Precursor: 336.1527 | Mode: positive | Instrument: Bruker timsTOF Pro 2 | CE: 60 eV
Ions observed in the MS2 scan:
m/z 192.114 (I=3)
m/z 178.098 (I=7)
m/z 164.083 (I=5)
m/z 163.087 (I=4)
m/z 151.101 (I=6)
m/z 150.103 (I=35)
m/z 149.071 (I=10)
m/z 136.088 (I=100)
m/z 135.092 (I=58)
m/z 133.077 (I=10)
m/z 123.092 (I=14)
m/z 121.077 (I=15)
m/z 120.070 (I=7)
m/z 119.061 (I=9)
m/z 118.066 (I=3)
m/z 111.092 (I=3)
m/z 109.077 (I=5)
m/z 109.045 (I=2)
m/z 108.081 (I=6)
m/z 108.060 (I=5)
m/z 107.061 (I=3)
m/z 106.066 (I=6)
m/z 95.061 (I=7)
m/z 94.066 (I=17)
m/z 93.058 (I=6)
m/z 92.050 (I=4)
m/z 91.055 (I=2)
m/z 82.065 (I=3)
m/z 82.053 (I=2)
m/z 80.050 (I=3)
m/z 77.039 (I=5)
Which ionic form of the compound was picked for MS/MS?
[M+H]+
Exact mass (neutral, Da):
335.1445
Calculated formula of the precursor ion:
C17H20F2N3O2+
Assign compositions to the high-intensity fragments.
149.071 C8H9N2O+, 121.077 C7H9N2+, 94.066 C6H8N+
What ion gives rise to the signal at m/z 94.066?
C6H8N+
Precursor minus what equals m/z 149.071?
C9H11F2NO
Characteristic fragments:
77.039 = phenyl
Suggest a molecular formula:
C17H19F2N3O2
Calculate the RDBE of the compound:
9
Structural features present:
amide, benzene ring, pyrazole, aryl fluoride
Annotated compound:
2-(3,4-difluorophenoxy)-N-(2-methyl-4,5,6,7-tetrahydro-2H-indazol-4-yl)propanamide
Give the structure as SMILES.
CC(Oc1ccc(F)c(F)c1)C(=O)NC1CCCc2nn(C)cc21
